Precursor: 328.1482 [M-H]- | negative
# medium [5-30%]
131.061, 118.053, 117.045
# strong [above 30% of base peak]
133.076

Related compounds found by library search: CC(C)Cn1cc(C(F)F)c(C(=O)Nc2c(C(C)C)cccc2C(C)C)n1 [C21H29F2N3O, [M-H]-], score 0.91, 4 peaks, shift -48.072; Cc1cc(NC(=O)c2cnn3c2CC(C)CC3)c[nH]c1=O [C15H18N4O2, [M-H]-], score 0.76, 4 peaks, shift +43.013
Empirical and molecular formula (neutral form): C15H21F2N3O3
List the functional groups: carboxylic acid; amide; piperidine; pyrazole
Structure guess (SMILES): CC(C)Cn1cc(C(F)F)c(C(=O)N2CCCC(C(=O)O)C2)n1
Instrument: Bruker timsTOF Pro 2
Collision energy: 60 eV
Collision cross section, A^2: 195.6
